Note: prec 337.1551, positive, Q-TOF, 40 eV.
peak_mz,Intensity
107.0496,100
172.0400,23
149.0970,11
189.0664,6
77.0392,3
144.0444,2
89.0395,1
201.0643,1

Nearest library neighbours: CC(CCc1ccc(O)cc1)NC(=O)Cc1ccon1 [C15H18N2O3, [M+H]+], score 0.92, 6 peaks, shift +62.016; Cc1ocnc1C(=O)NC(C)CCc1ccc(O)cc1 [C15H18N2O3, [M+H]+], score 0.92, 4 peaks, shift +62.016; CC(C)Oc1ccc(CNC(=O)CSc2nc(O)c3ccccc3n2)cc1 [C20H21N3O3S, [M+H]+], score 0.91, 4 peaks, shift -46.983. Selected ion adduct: [M+H]+. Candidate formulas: C14H25ClF4O2 (-0.3 ppm), C20H20N2O3 (+1.3 ppm), C12H24N4O5S (+3.2 ppm), C11H25N6O2PS (-5.7 ppm), C13H25FN4OS2 (+7.3 ppm); 53 CHNOPSFCl formulas within 10 ppm. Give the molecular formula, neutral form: C20H20N2O3. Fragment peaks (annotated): 189.0664 C10H9N2O2+, 172.0400 C10H6NO2+, 149.0970 C10H13O+, 107.0496 C7H7O+. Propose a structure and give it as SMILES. CCCOc1ccc(CNC(=O)c2c[nH]c(=O)c3ccccc23)cc1.
